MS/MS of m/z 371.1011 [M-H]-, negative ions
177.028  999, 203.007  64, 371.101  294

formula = C20H15F3N2O2
rdbe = 13
smiles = O=C(Nc1cc(C(F)(F)F)c[nH]c1=O)C(c1ccccc1)c1ccccc1
instrument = Bruker timsTOF Pro 2
collision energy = 20 eV
ccs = 200.5
